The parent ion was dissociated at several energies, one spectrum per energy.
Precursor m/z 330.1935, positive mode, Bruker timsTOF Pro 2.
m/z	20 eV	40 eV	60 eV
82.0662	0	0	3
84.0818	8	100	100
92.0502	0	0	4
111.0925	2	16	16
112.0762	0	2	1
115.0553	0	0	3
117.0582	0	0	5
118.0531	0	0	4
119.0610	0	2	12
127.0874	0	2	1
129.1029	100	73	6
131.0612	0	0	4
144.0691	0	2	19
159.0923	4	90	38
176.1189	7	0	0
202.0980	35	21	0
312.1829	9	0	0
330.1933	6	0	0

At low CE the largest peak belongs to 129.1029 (C6H13N2O+); by high CE, 84.0818 (C5H10N+) is largest.
Q: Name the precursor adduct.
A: [M+H]+
Q: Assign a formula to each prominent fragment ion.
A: 202.0980 C11H12N3O+, 159.0923 C10H11N2+, 144.0691 C9H8N2+, 129.1029 C6H13N2O+, 119.0610 C7H7N2+, 111.0925 C6H11N2+, 84.0818 C5H10N+
Q: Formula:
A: C17H23N5O2
Q: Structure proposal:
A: CC1CCNC(=O)C1NC(=O)NCCc1nn(C)c2ccccc12
